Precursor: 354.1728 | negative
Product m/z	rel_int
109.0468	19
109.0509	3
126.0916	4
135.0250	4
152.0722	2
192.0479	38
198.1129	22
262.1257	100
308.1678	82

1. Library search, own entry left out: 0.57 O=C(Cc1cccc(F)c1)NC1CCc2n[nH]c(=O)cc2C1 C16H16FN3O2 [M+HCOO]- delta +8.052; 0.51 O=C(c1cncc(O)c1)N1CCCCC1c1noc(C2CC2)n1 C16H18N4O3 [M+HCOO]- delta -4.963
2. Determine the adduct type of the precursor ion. [M+HCOO]-
3. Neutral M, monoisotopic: 309.1740
4. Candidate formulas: C17H24FNO3 (+1.9 ppm), C15H21F2N5 (-6.2 ppm), C10H27N7S2 (-7.6 ppm), C15H23F4NO (+9.8 ppm); 20 CHNOPSFCl formulas within 10 ppm
5. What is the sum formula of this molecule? C17H24FNO3
6. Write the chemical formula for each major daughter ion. 308.1678 C17H23FNO3-, 262.1257 C15H17FNO2-, 198.1129 C10H16NO3-, 192.0479 C10H7FNO2-, 135.0250 C8H4FO-, 126.0916 C7H12NO-, 109.0468 C7H6F-
7. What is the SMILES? CCOC1CC(O)(CNC(=O)Cc2cccc(F)c2)C1(C)C
8. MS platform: Bruker timsTOF Pro 2
9. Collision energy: 20 eV
10. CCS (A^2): 186.8
